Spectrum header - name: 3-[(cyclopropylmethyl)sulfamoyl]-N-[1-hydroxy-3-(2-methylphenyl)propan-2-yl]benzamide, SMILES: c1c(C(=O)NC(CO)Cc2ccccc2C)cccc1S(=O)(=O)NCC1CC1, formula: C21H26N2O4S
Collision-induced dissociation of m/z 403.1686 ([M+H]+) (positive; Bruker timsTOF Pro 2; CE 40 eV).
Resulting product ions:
[105.034, 0.53]
[105.070, 0.80]
[120.045, 0.26]
[121.029, 0.29]
[131.086, 1.00]
[168.996, 0.67]
[184.006, 0.36]
[238.054, 0.93]
